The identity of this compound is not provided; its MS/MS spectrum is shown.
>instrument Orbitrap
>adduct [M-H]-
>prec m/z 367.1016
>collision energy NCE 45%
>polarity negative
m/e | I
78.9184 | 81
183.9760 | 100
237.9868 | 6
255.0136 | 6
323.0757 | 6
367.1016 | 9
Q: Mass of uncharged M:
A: 368.1099
Q: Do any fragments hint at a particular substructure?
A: 78.9184 = bromide
Q: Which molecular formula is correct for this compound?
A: C17H25BrN2O2
Q: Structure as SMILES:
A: Cc1cc(NC(=O)C(C)N2CCCC(C(C)O)C2)ccc1Br
